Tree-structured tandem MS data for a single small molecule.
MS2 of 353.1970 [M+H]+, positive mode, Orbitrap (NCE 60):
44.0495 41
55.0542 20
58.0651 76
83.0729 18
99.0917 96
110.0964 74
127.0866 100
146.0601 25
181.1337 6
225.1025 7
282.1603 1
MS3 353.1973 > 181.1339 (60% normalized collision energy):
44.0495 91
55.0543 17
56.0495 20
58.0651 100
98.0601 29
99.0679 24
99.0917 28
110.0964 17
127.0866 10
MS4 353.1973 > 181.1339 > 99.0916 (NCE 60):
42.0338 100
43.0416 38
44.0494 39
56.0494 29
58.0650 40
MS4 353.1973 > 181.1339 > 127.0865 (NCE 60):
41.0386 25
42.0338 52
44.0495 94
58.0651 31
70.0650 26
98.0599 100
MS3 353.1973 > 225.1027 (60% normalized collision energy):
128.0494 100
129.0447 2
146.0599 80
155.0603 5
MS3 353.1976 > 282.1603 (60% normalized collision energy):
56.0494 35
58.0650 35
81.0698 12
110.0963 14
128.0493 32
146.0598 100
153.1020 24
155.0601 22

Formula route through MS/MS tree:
C20H25N4O2+ -(C10H8N2O)-> C10H17N2O+ -(C5H6O)-> C5H11N2+
C20H25N4O2+ -(C10H8N2O)-> C10H17N2O+ -(C4H6)-> C6H11N2O+
C20H25N4O2+ -(C6H12N2O)-> C14H13N2O+
C20H25N4O2+ -(C3H5NO)-> C17H20N3O+
1. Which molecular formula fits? C20H24N4O2
2. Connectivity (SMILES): CN1CCC(N2CCC(NC(=O)c3nccc4ccccc34)CC2)C1=O
